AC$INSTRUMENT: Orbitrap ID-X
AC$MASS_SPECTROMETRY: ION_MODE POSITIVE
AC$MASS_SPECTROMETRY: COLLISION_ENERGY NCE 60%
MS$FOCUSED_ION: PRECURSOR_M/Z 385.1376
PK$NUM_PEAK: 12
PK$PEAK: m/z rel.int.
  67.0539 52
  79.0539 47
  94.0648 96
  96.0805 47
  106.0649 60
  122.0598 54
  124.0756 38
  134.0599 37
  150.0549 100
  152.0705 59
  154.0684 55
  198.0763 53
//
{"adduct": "[M+H]+", "neutral_mass": "384.1297", "precursor_ion": "C18H20F3N2O4+", "fragments": "150.0549 C8H8NO2+; 106.0649 C7H8N+; 94.0648 C6H8N+", "formula": "C18H19F3N2O4", "rdbe": "9", "groups": "amide; alcohol; benzene ring; trifluoromethyl", "smiles": "O=C(NCC(O)(c1ccccc1)C(F)(F)F)c1coc(C2CCOCC2)n1"}
